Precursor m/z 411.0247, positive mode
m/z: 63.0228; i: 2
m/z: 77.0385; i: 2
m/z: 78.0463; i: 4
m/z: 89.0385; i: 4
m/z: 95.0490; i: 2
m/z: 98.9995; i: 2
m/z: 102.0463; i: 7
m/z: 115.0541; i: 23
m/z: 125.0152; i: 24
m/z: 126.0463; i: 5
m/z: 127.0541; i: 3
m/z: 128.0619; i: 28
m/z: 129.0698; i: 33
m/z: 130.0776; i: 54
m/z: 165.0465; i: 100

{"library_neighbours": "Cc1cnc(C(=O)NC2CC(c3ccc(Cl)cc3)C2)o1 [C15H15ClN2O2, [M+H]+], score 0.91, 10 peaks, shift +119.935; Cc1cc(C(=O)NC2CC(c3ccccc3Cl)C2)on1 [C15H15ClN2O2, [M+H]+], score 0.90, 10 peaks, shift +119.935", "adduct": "[M+H]+", "formula": "C19H17Cl3N2S", "precursor_ion": "C19H18Cl3N2S+", "diagnostic_ions": "125.0152 = chlorobenzyl; 77.0385 = phenyl", "class": "Benzenoids > Benzene and substituted derivatives > Phenylbutylamines", "name": "Butoconazole", "smiles": "Clc1ccc(CCC(Cn2ccnc2)Sc2c(Cl)cccc2Cl)cc1", "instrument": "Orbitrap ID-X, MSn scans merged into one pseudo-MS2", "collision_energy": "merged NCE 20/30/40/60"}
